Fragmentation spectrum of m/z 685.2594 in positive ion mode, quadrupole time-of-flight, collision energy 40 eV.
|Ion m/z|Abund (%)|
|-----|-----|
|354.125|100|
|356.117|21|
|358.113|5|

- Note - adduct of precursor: [2M+Na]+
- Which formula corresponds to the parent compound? C17H21N3O2S
